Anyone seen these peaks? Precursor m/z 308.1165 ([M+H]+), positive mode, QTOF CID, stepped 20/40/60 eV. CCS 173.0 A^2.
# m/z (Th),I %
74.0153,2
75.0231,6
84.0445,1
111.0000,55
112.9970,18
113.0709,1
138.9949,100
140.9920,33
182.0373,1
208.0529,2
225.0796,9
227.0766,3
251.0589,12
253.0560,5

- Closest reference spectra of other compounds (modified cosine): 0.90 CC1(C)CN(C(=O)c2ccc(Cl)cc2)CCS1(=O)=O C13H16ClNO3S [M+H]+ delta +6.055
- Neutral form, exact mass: 307.1088
- Possible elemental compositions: C7H20Cl2FN7O (+0.6 ppm), C12H21NO6S (+0.9 ppm), C15H18ClN3O2 (+1.5 ppm), C14H18N3O3P (+2.1 ppm), C10H15F6N3O (-8.8 ppm); 41 CHNOPSFCl formulas within 10 ppm
- Which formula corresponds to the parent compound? C15H18ClN3O2
- Note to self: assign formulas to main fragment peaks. 251.0589 C12H12ClN2O2+; 225.0796 C11H14ClN2O+; 138.9949 C7H4ClO+; 111.0000 C6H4Cl+; 75.0231 C6H3+
- SMILES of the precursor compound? O=C(NC1CC1)N1CCN(C(=O)c2cccc(Cl)c2)CC1
